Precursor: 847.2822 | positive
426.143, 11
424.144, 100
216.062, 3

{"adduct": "[2M+H]+", "neutral_mass": "423.1365", "formula": "C21H21N5O3S", "precursor_ion": "C42H43N10O6S2+", "fragments": "424.144 C21H22N5O3S+", "instrument": "Bruker timsTOF Pro 2", "collision_energy": "40 eV", "ccs": "282.4"}
